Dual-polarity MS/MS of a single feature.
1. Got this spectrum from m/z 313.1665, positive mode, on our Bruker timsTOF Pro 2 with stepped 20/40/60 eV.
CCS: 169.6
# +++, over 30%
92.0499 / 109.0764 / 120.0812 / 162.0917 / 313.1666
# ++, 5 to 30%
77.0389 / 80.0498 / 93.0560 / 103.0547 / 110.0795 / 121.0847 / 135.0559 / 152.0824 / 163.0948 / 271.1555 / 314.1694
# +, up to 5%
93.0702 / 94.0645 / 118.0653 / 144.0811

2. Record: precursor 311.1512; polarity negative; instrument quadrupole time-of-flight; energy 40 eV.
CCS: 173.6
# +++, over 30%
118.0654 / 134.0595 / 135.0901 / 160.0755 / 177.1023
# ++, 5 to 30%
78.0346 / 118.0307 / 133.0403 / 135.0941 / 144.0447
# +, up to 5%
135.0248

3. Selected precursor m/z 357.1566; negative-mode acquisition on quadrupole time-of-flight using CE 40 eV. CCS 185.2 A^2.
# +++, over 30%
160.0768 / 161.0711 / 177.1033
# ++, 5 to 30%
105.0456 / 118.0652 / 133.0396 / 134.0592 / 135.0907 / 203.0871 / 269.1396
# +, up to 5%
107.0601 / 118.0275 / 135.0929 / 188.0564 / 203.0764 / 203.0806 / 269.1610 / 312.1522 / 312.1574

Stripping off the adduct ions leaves 312.1592 from 313.1665 as [M+H]+, 312.1585 from 311.1512 as [M-H]-, 312.1584 from 357.1566 as [M+HCOO]-.
- Anyone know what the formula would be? C17H20N4O2
- Determine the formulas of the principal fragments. from the [M+HCOO]- precursor, 177.1033 C10H13N2O-; 161.0711 C9H9N2O-; 160.0768 C10H10NO-; 133.0396 C7H5N2O-; 118.0652 C8H8N-
- Which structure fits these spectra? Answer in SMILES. CC(=O)Nc1cccc(C(C)NC(=O)NCc2cccnc2)c1
